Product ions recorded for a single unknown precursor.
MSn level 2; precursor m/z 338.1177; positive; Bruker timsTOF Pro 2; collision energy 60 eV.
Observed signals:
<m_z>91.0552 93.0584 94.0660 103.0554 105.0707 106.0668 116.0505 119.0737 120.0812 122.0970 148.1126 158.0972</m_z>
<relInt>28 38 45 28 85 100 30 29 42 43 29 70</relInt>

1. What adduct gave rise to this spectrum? [M+H]+
2. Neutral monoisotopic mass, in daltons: 337.1096
3. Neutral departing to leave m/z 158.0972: C4H8N2O4S
4. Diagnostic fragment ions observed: 91.0552 = benzyl/tropylium
5. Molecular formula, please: C15H19N3O4S
6. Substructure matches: amide; benzene ring
7. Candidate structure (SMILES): CCc1ccc(NC(=O)C(C)S(=O)(=O)Cc2noc(C)n2)cc1
